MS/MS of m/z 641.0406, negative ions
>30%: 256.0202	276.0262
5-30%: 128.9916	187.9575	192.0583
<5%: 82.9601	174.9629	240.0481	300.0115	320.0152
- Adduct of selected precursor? [2M-H]-
- Assigned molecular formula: C12H13ClFNO4S
- Putative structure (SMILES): S(=O)(=O)(c1c(F)cccc1Cl)N1CC(C)C(C(=O)O)C1
- Record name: rac-(3R,4R)-1-(2-chloro-6-fluorobenzenesulfonyl)-4-methylpyrrolidine-3-carboxylic acid
- Instrument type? Bruker timsTOF Pro 2
- Energy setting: 60 eV
- CCS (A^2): 220.7
